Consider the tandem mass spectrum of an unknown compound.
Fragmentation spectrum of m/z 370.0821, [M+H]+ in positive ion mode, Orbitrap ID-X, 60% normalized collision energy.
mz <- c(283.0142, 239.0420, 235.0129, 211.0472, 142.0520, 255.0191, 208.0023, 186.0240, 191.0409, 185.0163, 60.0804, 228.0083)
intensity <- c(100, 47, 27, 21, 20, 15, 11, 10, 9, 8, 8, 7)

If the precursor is [M+H]+, then M = 370.0821 - 1.0073 = 369.0748 Da.
Accurate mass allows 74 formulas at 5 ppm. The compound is C16H14F3N3O2S (-2.9 ppm, 10 rings plus double bonds).
The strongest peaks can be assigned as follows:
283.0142 C12H6F3N2OS+, loss of C4H9NO
235.0129 C11H5F2N2S+, loss of C5H10FNO2
211.0472 C10H6F3N2+, loss of C6H9NO2S
191.0409 C10H5F2N2+, loss of C6H10FNO2S
142.0520 C9H6N2+, loss of C7H9F3NO2S
Pieces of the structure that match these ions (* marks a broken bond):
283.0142 *CSc1nc(-c2ccco2)cc(C(F)(F)F)c1C#N
Match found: C16H14F3N3O2S / CCCNC(=O)CSc1nc(-c2ccco2)cc(C(F)(F)F)c1C#N
